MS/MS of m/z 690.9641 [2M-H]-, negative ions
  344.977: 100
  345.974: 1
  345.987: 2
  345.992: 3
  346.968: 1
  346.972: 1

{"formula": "C12H11ClN2O4S2", "instrument": "Bruker timsTOF Pro 2", "collision_energy": "20 eV", "ccs": "229.3"}
